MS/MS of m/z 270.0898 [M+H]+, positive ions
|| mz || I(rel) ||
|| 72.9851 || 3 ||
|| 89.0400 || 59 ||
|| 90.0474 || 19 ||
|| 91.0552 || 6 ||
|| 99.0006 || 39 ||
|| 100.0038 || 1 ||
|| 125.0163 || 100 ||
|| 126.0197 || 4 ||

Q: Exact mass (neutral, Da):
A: 269.0819
Q: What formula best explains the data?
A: C13H16ClNO3
Q: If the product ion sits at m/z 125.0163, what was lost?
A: C6H11NO3
Q: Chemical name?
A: (2R)-1-[(5-chloro-2-methoxyphenyl)methyl]pyrrolidine-2-carboxylic acid
Q: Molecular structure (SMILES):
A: COc1ccc(Cl)cc1CN1CCCC1C(=O)O
Q: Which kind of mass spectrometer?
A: Bruker timsTOF Pro 2
Q: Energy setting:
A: 60 eV
Q: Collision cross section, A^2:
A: 157.4
